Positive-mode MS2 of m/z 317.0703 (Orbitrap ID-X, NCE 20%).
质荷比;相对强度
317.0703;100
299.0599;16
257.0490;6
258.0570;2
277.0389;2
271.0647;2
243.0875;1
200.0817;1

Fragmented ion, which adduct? [M+H]+
Chemical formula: C14H12N4O3S
Write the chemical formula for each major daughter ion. 299.0599 C14H11N4O2S+; 257.0490 C12H9N4OS+
SMILES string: c12nnc(SCC(=O)O)n1c1ccccc1c(=O)n2CC=C
